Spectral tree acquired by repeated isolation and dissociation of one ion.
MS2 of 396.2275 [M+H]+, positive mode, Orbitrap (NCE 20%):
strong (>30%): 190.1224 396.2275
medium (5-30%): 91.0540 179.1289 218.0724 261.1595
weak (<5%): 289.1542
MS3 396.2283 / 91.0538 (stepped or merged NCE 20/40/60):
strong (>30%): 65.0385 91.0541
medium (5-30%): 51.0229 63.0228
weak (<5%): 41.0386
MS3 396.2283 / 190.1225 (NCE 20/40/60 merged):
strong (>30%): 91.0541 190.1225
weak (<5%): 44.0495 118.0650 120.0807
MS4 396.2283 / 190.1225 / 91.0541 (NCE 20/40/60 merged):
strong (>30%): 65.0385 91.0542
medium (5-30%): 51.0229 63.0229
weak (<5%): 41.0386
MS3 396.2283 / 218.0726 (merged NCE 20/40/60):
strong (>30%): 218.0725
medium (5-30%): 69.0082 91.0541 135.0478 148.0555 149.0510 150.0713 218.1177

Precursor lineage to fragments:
C23H30N3O3+, minus C16H23N3O3 gives C7H7+
C23H30N3O3+, minus C11H14N2O2 gives C12H16NO+, minus C5H9NO gives C7H7+
Question: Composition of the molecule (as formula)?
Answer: C23H29N3O3
Question: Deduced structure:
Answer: CC(NC(=O)C(c1ccccc1)N1CCC(O)CC1)C(=O)NCc1ccccc1
